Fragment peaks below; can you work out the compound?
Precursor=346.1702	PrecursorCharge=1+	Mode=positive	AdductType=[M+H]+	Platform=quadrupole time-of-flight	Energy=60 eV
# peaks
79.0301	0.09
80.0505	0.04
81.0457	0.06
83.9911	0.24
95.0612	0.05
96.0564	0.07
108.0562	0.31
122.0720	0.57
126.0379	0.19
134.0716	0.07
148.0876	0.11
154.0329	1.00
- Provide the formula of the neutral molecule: C17H23N5OS
- Structure, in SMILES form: N1(c2ncccn2)CCCC(CNC(=O)c2csc(C(C)C)n2)C1
